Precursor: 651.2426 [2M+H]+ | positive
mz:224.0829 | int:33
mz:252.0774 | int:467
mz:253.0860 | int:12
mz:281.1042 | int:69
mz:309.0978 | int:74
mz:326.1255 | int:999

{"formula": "C16H15N5O3", "fragments": "326.1255 C16H16N5O3+, 309.0978 C16H13N4O3+, 252.0774 C14H10N3O2+", "smiles": "Cn1c(=O)[nH]c2ncc(-c3cccc(C(=O)NCC(N)=O)c3)cc21", "instrument": "Bruker timsTOF Pro 2", "collision_energy": "20/40/60 eV combined", "ccs": "245.1"}
